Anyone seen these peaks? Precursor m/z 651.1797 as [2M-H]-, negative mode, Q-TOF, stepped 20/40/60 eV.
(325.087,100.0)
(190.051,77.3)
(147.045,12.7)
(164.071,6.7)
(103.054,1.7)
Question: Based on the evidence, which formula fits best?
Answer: C14H18N2O5S
Question: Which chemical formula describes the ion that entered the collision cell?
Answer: C28H35N4O10S2-
Question: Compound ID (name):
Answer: (2S)-2-[(1,1-dioxo-1lambda6-thiomorpholine-4-carbonyl)amino]-3-phenylpropanoic acid
Question: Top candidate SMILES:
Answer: O=C(O)C(Cc1ccccc1)NC(=O)N1CCS(=O)(=O)CC1
